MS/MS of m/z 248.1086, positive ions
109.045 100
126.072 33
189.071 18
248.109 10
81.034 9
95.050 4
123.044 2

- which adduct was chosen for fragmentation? [M+H]+
- What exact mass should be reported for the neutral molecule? 247.1009
- Empirical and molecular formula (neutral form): C14H14FNO2
- What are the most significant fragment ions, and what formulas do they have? 126.072 C7H9FN+; 109.045 C7H6F+
- Annotated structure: O=C(CCc1ccco1)NCc1ccccc1F
- Instrument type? Bruker timsTOF Pro 2
- CE: 20 eV
- Collision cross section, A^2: 155.4
